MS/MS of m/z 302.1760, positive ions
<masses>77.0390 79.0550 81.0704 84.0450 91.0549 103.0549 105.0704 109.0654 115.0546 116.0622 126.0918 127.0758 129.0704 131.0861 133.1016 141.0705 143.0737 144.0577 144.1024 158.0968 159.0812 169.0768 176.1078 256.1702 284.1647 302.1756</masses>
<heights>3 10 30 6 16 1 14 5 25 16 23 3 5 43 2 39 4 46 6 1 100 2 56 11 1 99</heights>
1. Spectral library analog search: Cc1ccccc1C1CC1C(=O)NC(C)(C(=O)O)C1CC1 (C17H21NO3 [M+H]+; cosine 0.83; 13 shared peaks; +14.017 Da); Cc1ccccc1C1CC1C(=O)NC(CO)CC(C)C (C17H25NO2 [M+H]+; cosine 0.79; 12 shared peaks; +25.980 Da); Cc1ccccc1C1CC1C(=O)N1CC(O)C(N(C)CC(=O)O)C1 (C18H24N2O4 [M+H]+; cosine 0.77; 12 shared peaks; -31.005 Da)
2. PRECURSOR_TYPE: [M+H]+
3. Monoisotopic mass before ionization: 301.1678
4. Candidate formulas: C10H25ClFN5O2 (+2.1 ppm), C18H23NO3 (+3.1 ppm), C8H21F2N7O3 (+4.4 ppm); 17 CHNOPSFCl formulas within 10 ppm
5. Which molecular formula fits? C18H23NO3
6. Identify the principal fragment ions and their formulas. 176.1078 C11H14NO+, 159.0812 C11H11O+, 144.0577 C10H8O+
7. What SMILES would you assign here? Cc1ccccc1C1CC1C(=O)NC1CCC(C(=O)O)CC1
8. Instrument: Bruker timsTOF Pro 2
9. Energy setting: stepped 20/40/60 eV
10. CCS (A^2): 178.8
